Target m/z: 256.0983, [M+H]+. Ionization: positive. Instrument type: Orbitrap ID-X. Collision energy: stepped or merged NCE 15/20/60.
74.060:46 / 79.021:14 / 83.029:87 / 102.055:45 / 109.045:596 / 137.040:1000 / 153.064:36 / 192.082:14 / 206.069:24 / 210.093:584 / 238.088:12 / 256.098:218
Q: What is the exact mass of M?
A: 255.0907
Q: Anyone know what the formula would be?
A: C12H14FNO4
Q: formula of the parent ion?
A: C12H15FNO4+
Q: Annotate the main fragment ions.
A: 210.093 C11H13FNO2+; 137.040 C8H6FO+; 109.045 C7H6F+; 102.055 C4H8NO2+; 74.060 C3H8NO+
Q: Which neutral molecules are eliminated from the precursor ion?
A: CH2O2 (formic acid (or H2O + CO)) to 210.093
Q: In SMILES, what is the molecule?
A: Cc1ccc(F)c(C(=O)NCC(C)(O)C(=O)O)c1
